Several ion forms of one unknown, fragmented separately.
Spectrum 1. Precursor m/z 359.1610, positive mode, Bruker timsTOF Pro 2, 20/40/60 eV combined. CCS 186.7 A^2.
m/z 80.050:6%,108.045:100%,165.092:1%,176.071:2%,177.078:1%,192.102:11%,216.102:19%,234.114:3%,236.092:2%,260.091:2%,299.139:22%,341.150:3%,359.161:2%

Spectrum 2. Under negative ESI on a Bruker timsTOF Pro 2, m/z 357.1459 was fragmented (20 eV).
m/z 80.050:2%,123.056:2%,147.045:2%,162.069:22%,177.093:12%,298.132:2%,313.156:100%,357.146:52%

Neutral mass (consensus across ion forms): 358.1537 from 359.1610 as [M+H]+; 358.1532 from 357.1459 as [M-H]-
FORMULA: C19H22N2O5
FRAGMENTS: from the [M-H]- precursor, 313.156 C18H21N2O3-; 177.093 C11H13O2-; 162.069 C10H10O2-
SMILES: COc1cc2c(cc1OC)C(CC(=O)O)N(C(=O)c1cccn1C)CC2
